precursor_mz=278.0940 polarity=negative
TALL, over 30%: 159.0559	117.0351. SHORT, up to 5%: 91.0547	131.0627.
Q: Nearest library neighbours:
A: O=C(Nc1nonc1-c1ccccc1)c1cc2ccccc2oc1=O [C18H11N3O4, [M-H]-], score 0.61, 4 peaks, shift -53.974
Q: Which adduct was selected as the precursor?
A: [M-H]-
Q: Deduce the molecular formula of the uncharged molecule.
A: C16H13N3O2
Q: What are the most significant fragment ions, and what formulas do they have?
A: 117.0351 C8H5O-; 91.0547 C7H7-
Q: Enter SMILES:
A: O=C(Cc1ccccc1)Nc1nonc1-c1ccccc1
Q: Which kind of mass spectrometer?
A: Bruker timsTOF Pro 2
Q: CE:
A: 40 eV
Q: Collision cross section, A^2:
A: 163.2
